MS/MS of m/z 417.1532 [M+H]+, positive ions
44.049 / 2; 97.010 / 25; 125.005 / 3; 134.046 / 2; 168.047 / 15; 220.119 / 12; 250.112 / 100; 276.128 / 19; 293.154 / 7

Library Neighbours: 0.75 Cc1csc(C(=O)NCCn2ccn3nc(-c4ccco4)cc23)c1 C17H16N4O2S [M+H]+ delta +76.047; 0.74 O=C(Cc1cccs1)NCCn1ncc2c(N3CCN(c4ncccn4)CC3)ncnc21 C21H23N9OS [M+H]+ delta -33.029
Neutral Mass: 416.1453
Formula: C19H24N6OS2
Fragments: 293.154 C13H21N6S+, 276.128 C13H18N5S+, 250.112 C11H16N5S+, 168.047 C8H10NOS+, 97.010 C5H5S+
Smiles: CSc1nc(N2CCCCC2)c2cnn(CCNC(=O)Cc3cccs3)c2n1
Instrument: Orbitrap ID-X
Collision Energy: 60% (normalized)
